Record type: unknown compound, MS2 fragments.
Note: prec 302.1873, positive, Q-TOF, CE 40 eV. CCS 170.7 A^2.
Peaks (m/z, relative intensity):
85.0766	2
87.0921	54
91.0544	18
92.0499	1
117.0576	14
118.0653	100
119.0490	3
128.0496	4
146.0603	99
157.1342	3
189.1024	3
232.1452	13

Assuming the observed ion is [M+H]+, M is 302.1873 - 1.0073 = 301.1800 Da.
Candidates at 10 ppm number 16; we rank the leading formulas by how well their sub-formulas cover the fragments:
C17H23N3O2 +3.3 ppm, 98%
C10H20FN9O +8.4 ppm, 66%
C10H23N9S +1.0 ppm, 60%
The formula C17H23N3O2 best accounts for the observed fragments, at +3.3 ppm and RDBE 8.
Interpreting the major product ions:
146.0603 C9H8NO+, loss of C8H16N2O
118.0653 C8H8N+, loss of C9H16N2O2
117.0576 C8H7N+, loss of C9H17N2O2
91.0544 C7H7+, loss of C10H17N3O2
87.0921 C4H11N2+, loss of C13H13NO2
Product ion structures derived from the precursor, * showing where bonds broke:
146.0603 *C(=O)C1CC1c1cccnc1
118.0653 *C1CC1c1cccnc1
117.0576 *C1CC1c1cccnc1
87.0921 *N1CCN(*)CC1
All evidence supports C17H23N3O2 with the connectivity CC(C)C(=O)N1CCN(C(=O)C2CC2c2cccnc2)CC1.
